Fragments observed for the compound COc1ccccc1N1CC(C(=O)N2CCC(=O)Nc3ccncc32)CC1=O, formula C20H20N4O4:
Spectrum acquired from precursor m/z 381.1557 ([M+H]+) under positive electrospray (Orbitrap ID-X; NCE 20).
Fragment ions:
- large [>30%]: 381.1557 [C20H21N4O4+] 246.0878 [C12H12N3O3+] 136.0760 [C8H10NO+]
- medium [5-30%]: 218.0928 [C11H12N3O2+]
- small [<5%]: 164.0823 [C8H10N3O+]
